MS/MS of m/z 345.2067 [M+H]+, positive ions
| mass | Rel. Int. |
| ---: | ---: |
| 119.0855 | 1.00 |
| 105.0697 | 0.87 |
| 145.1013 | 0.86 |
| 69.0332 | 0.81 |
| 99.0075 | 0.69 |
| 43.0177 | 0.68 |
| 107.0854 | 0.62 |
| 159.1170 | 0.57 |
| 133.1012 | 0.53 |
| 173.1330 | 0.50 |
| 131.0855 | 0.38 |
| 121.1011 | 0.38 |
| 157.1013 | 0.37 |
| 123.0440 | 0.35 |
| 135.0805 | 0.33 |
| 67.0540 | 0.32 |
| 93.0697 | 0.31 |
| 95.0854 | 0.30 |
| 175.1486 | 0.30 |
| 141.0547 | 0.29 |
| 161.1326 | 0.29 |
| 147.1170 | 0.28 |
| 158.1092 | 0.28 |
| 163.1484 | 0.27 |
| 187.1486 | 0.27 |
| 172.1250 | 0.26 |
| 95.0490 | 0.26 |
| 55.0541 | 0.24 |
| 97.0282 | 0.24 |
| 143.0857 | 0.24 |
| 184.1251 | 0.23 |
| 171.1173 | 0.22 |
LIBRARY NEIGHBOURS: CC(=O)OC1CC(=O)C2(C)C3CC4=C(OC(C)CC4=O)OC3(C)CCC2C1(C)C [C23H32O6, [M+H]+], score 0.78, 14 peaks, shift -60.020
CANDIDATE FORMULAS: C14H28N6O2S (-0.1 ppm), C12H30FN4O4P (+1.6 ppm), C21H28O4 (+1.9 ppm), C19H30F2OS (+2.6 ppm); 18 CHNOPSFCl formulas within 5 ppm
FORMULA: C21H28O4
CLASS: Naphthopyrans
GROUPS: ketone
SMILES: CC1CC(=O)C2=C(O1)OC1(C)CCC3C(C)(C)C=CC(=O)C3(C)C1C2
INSTRUMENT: Orbitrap ID-X
COLLISION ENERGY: NCE 60%
